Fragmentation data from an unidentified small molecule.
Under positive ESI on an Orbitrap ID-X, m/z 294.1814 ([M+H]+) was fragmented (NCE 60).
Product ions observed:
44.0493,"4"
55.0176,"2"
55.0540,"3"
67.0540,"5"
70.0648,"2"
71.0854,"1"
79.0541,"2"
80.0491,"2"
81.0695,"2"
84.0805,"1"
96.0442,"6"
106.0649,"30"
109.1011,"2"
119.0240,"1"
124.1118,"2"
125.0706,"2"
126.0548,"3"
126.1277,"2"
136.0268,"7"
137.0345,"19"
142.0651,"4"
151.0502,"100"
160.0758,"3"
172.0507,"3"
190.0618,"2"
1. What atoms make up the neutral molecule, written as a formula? C15H23N3O3
2. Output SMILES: COc1cc(NC(=O)N2CCC(O)CC(C)(C)C2)ccn1
